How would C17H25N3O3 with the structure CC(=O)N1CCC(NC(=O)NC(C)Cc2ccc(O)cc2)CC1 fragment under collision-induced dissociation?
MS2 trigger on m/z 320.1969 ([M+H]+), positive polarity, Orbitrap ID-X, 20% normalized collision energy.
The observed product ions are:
84.081	3	C5H10N+
126.091	20	C7H12NO+
135.080	19	C9H11O+
143.118	100	C7H15N2O+
152.107	7	C9H14NO+
169.097	3	C8H13N2O2+
